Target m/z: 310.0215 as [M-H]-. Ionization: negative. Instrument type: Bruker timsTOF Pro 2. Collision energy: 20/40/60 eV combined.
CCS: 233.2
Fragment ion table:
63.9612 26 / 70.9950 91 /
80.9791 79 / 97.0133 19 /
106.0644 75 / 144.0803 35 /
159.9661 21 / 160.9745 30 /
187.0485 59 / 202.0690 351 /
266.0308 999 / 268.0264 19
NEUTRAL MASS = 311.0286
FORMULA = C13H13NO4S2
PRECURSOR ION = C13H12NO4S2-
FRAGMENTS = 266.0308 C12H12NO2S2-; 160.9745 C5H5O2S2-; 106.0644 C7H8N-; 80.9791 C4HS-
SMILES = Cc1ccccc1NS(=O)(=O)c1cc(C)c(C(=O)O)s1
